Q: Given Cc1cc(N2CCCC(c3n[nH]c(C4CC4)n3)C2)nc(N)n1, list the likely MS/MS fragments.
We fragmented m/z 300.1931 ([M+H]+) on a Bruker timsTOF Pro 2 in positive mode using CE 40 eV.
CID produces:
108.0566 8 C5H6N3+
125.0828 43 C5H9N4+
137.0827 31 C6H9N4+
148.1128 7
151.0979 18 C7H11N4+
161.0950 8 C9H11N3+
162.1016 9 C9H12N3+
163.0991 11 C8H11N4+
164.1192 8 C9H14N3+
176.1188 100 C10H14N3+
177.1169 29
191.1299 35 C10H15N4+
203.1293 11
218.1407 16
241.1453 10
300.1936 78 C15H22N7+
